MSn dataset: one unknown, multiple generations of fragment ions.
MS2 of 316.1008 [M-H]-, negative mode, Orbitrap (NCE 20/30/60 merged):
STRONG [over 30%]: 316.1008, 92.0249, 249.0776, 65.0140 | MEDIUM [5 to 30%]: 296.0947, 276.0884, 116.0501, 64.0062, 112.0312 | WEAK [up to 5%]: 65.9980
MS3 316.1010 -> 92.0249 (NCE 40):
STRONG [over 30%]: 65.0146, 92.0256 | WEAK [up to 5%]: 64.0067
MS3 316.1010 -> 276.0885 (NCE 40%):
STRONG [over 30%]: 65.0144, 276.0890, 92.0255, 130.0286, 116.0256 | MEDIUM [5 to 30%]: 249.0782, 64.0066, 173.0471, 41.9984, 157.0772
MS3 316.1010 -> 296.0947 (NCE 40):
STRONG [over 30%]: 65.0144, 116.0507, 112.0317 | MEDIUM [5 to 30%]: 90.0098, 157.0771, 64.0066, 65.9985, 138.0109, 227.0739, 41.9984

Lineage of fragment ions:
C15H12F2N5O- -(C11H10F2N2O)-> C4H2N3-
C15H12F2N5O- -(F2H2)-> C15H10N5O-
C15H12F2N5O- -(FH)-> C15H11FN5O-
FORMULA	C15H13F2N5O
SMILES	Cc1nn(-c2ccccc2)cc1C(=O)Nc1cnn(C(F)F)c1
